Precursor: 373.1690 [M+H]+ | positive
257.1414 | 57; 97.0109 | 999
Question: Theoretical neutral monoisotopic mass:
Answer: 372.1620
Question: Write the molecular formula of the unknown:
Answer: C19H24N4O2S
Question: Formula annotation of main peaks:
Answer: 97.0109 C5H5S+
Question: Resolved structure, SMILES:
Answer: O=C(NCC1CCN(Cc2cccs2)CC1)c1cc(=O)[nH]c(C2CC2)n1
Question: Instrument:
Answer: Orbitrap ID-X
Question: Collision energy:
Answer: NCE 30
